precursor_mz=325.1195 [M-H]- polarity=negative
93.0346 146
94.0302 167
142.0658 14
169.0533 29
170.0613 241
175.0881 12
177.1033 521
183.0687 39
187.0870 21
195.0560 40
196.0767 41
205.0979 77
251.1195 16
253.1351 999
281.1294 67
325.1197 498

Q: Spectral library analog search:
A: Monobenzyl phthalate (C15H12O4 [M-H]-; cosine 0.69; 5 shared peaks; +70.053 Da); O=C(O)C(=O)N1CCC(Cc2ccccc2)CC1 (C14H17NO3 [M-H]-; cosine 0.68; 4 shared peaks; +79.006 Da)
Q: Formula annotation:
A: C18H18N2O4
Q: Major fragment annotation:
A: 253.1351 C16H17N2O-, 177.1033 C10H13N2O-, 170.0613 C11H8NO-, 94.0302 C5H4NO-, 93.0346 C6H5O-
Q: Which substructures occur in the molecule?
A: carboxylic acid, amide, benzene ring, pyridine, piperidine
Q: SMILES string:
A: O=C(O)C1CCCCN1C(=O)c1cc(Oc2ccccc2)ccn1
Q: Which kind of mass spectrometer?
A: Bruker timsTOF Pro 2
Q: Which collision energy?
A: 20/40/60 eV combined
Q: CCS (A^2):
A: 175.8
